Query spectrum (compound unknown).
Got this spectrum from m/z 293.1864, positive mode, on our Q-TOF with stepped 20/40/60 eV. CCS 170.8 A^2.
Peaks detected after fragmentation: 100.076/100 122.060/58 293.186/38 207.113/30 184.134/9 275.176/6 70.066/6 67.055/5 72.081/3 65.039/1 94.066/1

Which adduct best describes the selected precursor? [M+H]+
Neutral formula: C16H24N2O3
Structure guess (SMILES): OC1CCCC1C1COCCN1Cc1ncc(C2CC2)o1
